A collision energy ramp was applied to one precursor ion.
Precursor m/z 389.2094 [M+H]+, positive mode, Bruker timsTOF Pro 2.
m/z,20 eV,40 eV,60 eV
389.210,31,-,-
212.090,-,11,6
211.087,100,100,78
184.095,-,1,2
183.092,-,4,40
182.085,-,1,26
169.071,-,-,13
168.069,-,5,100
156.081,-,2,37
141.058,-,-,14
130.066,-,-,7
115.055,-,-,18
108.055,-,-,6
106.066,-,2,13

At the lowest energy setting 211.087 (C13H11N2O+) is the base peak; at the highest, 168.069 (C11H8N2+) is.
For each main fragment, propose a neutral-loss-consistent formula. 211.087 C13H11N2O+; 183.092 C12H11N2+; 182.085 C12H10N2+; 168.069 C11H8N2+; 106.066 C7H8N+. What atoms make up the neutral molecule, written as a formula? C22H24N6O. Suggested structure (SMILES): CN(c1ccccc1)c1ccc(C(=O)NC2CCN(c3cccnn3)CC2)cn1.
